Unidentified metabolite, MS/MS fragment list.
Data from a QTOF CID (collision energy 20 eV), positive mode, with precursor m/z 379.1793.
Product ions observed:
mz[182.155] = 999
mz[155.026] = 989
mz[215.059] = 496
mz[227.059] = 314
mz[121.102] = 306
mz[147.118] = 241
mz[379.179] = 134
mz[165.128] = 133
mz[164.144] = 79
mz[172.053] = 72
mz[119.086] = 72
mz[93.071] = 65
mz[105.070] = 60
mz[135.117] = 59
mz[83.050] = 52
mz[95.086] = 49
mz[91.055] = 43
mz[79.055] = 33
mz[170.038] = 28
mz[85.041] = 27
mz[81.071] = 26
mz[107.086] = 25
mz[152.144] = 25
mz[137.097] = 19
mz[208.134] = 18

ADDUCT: [M+H]+
FORMULA: C20H27ClN2O3
SMILES: COc1cc(CNC(=O)N2CC3(CCC3)C2C2CCOCC2)ccc1Cl
NAME: N-[(4-chloro-3-methoxyphenyl)methyl]-1-(oxan-4-yl)-2-azaspiro[3.3]heptane-2-carboxamide
